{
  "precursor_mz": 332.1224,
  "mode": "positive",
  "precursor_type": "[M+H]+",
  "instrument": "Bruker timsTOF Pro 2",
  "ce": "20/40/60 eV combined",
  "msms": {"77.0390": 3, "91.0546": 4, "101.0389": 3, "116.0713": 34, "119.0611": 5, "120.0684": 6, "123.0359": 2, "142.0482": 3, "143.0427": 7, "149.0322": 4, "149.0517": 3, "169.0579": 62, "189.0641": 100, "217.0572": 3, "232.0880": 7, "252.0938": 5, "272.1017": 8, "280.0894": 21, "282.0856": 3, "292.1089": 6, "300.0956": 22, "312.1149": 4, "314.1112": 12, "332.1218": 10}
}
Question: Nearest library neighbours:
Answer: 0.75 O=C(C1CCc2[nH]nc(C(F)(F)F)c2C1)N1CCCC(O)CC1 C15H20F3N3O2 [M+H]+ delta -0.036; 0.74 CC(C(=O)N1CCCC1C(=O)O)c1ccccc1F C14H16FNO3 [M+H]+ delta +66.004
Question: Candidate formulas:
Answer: C14H16F3N3O3 (+2.3 ppm), C9H17ClF3N7O (+4.8 ppm), C12H13F4N7 (-5.2 ppm), C19H16F3NO (-9.9 ppm); 58 CHNOPSFCl formulas within 10 ppm
Question: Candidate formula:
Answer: C14H16F3N3O3
Question: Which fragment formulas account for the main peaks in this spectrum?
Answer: 314.1112 C14H15F3N3O2+, 300.0956 C13H13F3N3O2+, 280.0894 C13H12F2N3O2+, 189.0641 C8H8F3N2+, 116.0713 C5H10NO2+
Question: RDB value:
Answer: 7
Question: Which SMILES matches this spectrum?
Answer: COC(=O)C1(NC(=O)C2CCc3[nH]nc(C(F)(F)F)c3C2)CC1
Question: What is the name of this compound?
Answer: methyl 1-[3-(trifluoromethyl)-4,5,6,7-tetrahydro-1H-indazole-5-amido]cyclopropane-1-carboxylate
